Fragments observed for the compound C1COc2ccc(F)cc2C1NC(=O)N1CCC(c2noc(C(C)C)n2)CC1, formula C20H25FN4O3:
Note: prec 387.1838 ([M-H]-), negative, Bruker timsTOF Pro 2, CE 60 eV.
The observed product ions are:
86.061	142
95.062	49
101.039	31
111.025	965
111.056	999
112.076	32
136.022	154
139.089	40
CCS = 202.2
